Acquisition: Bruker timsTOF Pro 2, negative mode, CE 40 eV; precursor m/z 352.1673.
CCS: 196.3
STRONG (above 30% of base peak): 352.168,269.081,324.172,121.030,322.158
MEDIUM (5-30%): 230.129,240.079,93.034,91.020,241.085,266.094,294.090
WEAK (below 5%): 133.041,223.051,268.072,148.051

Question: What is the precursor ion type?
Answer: [M-H]-
Question: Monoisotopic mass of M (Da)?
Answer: 353.1739
Question: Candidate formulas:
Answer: C15H26F3N3OS (-0.8 ppm), C20H23N3O3 (+1.8 ppm), C13H28FN5OS2 (+7.5 ppm), C12H24FN5O6 (+10.0 ppm); 48 CHNOPSFCl formulas within 10 ppm
Question: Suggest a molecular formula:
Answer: C20H23N3O3
Question: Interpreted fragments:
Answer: 324.172 C19H22N3O2-; 269.081 C14H11N3O3-; 121.030 C7H5O2-
Question: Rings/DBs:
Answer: 11
Question: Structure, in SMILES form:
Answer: Cc1cc(NC(=O)c2ccc3c(c2)OCO3)cnc1N1CCCCC1C
Question: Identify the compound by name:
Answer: N-[5-methyl-6-(2-methylpiperidin-1-yl)pyridin-3-yl]-1,3-dioxaindane-5-carboxamide
